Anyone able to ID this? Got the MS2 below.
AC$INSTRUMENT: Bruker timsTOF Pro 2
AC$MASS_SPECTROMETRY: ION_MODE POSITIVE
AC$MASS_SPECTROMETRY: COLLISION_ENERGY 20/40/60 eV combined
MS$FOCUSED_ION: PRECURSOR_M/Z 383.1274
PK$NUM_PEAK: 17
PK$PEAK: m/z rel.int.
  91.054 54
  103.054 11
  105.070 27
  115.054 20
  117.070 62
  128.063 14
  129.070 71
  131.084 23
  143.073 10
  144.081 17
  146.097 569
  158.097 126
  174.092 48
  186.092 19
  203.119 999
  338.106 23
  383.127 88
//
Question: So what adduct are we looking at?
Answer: [M+H]+
Question: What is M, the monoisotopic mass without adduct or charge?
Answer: 382.1197
Question: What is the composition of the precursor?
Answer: C20H20ClN4O2+
Question: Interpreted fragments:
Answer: 174.092 C11H12NO+, 158.097 C11H12N+, 146.097 C10H12N+, 129.070 C10H9+, 117.070 C9H9+, 91.054 C7H7+
Question: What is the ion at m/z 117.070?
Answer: C9H9+
Question: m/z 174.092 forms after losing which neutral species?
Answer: C9H8ClN3O
Question: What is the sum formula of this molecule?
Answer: C20H19ClN4O2
Question: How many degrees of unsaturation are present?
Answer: 13
Question: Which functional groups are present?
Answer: amide, tertiary amine, benzene ring, pyrrolidine, aryl chloride
Question: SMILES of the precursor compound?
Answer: NC(=O)C1(c2ccccc2)CCN(Cc2nc(-c3cccc(Cl)c3)no2)C1
